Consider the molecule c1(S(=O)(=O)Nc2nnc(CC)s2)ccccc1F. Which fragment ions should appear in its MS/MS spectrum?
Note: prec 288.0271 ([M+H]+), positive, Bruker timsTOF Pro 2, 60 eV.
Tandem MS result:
+++, >30%:
95.0296 [C6H4F+], 75.0233 [C6H3+]
++, 5-30%:
129.0358, 128.0283 [C4H6N3S+], 83.0295, 74.0156, 73.0097
+, <5%:
70.0529
